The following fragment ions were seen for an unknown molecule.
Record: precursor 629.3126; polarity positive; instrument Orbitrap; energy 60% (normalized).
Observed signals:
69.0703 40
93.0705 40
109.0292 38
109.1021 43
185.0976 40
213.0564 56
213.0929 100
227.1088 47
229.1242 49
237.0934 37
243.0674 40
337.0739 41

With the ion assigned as [M+H]+, the free molecule has mass 629.3126 - 1.0073 = 628.3053.
Got 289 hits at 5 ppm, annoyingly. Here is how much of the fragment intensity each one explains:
C36H49FO4S2 -0.5 ppm, 100%
C32H40N10O2S -0.5 ppm, 100%
C39H40N4O4 +0.6 ppm, 100%
C38H44O8 +2.7 ppm, 100%
Fragment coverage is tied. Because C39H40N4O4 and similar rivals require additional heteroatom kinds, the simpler C38H44O8 is chosen (+2.7 ppm; RDBE 17).
Product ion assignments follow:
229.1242 C15H17O2+, loss of C23H28O6
227.1088 C15H15O2+, loss of C23H30O6
213.0929 C14H13O2+, loss of C24H32O6
213.0564 C13H9O3+, loss of C25H36O5
109.1021 C8H13+, loss of C30H32O8
Assign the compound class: Benzopyrans
Verdict: Gambogellic Acid, formula C38H44O8, SMILES C=C(C)C1CCC2(C)CC1c1c(O)c3c(c(CC=C(C)C)c1O2)OC12C(=CC4CC1C(C)(C)OC2(CC=C(C)C(=O)O)C4=O)C3=O.
